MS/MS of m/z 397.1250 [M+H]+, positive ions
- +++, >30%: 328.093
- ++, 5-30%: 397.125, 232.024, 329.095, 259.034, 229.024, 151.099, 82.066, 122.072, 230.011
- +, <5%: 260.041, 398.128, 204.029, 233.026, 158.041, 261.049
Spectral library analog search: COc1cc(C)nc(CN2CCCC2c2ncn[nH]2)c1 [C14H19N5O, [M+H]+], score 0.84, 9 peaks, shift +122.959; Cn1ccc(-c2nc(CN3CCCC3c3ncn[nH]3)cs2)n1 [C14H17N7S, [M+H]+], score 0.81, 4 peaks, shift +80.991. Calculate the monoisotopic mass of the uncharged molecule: 396.1169. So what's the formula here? C19H17FN6OS. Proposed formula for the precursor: C19H18FN6OS+. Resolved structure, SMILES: c1(=O)[nH]c(CN2CCCC2c2ncn[nH]2)nc2cc(-c3ccc(F)cc3)sc12. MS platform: Bruker timsTOF Pro 2. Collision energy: 20/40/60 eV combined. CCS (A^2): 197.0.
